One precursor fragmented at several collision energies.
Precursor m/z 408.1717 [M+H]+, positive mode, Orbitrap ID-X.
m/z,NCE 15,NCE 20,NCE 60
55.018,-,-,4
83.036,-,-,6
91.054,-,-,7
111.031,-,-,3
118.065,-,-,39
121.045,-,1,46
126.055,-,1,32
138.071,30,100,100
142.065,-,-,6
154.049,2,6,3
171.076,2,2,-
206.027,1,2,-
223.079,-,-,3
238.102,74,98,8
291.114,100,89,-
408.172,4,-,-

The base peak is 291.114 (C15H16FN2O3+) when the collision energy is low and 138.071 (C8H9FN+) when it is high.
Fragments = 291.114 C15H16FN2O3+, 238.102 C16H13FN+, 138.071 C8H9FN+, 126.055 C6H8NO2+, 121.045 C8H6F+, 118.065 C8H8N+
Formula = C23H22FN3O3
Name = N-[2-(4-fluorophenyl)-2-(1H-indol-3-yl)ethyl]-3-(3-methoxy-1,2-oxazol-5-yl)propanamide
Smiles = COc1cc(CCC(=O)NCC(c2ccc(F)cc2)c2c[nH]c3ccccc23)on1
